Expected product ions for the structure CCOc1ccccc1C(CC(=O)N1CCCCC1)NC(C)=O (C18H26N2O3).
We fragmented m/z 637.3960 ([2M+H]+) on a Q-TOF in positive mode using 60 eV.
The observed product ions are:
- high (30-100%): 112.0779 [C6H10NO+] 126.0914 [C7H12NO+] 133.1009
- mid (5-30%): 115.0558 [C9H7+] 133.0661 [C9H9O+] 140.1062 152.0733 [C8H10NO2+] 157.1349 [C8H17N2O+] 183.1124 183.1167
Ion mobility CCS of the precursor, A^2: 247.8
